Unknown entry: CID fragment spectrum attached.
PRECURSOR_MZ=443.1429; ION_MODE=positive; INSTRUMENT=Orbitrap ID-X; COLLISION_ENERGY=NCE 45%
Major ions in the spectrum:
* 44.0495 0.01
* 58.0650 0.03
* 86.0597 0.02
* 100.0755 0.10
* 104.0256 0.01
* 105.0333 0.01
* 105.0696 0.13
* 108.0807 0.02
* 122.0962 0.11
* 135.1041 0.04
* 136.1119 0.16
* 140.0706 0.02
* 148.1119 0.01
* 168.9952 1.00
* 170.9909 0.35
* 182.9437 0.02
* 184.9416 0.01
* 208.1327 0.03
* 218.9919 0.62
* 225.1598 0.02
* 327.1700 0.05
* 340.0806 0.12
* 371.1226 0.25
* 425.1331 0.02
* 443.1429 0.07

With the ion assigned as [M+H]+, the free molecule has mass 443.1429 - 1.0073 = 442.1356.
Accurate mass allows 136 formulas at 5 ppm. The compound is C20H24F2N2O5S (-4.0 ppm, 9 rings plus double bonds).
Key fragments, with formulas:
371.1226 C20H20FN2O2S+, loss of FH5O3
218.9919 C8H5F2O3S+, loss of C12H20N2O2
170.9909 C7H4FO2S+, loss of C13H21FN2O3
168.9952 C7H5O3S+, loss of C13H20F2N2O2
136.1119 C9H14N+, loss of C11H11F2NO5S
135.1041 C9H13N+, loss of C11H12F2NO5S
122.0962 C8H12N+, loss of C12H13F2NO5S
105.0696 C8H9+, loss of C12H16F2N2O5S
100.0755 C5H10NO+, loss of C15H15F2NO4S; methylene-morpholinium
Annotation: CC1OC2(CC3CCC(C2)N3C(=O)c2ccccc2S(=O)(=O)C(F)F)CN(C)C1=O, C20H24F2N2O5S
